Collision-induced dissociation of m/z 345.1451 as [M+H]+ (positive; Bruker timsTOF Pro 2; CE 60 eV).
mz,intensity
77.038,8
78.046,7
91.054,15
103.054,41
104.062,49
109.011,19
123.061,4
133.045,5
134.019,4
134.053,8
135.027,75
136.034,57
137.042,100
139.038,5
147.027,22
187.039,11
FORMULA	C16H22F2N2O2S
SMILES	CC(NCC1(C(N)=O)CCOCC1)c1ccc(SC(F)F)cc1
